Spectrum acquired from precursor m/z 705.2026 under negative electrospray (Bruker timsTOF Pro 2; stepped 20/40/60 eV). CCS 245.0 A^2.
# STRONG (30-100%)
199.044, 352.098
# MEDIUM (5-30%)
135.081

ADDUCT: [2M-H]-
NEUTRAL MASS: 353.1045
FORMULA: C15H19N3O5S
SMILES: c1c(C)c(S(=O)(=O)NC(C(=O)O)c2ccnn2C)cc(C)c1OC
NAME: 2-(4-methoxy-2,5-dimethylbenzenesulfonamido)-2-(1-methyl-1H-pyrazol-5-yl)acetic acid
